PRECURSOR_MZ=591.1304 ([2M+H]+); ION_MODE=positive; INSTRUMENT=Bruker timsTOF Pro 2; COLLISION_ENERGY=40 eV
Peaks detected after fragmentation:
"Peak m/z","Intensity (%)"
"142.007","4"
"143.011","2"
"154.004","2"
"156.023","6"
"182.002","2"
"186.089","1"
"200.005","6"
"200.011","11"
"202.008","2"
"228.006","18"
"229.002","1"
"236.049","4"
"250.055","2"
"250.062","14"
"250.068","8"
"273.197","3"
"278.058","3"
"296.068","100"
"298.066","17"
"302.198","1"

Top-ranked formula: C14H14ClNO4
Identify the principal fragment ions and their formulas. 296.068 C14H15ClNO4+, 250.062 C13H13ClNO2+, 228.006 C9H7ClNO4+
Give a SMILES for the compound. O=C(O)COc1ccc(NC(=O)C2CC=CC2)cc1Cl
Q: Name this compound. 2-[2-chloro-4-(cyclopent-3-ene-1-amido)phenoxy]acetic acid
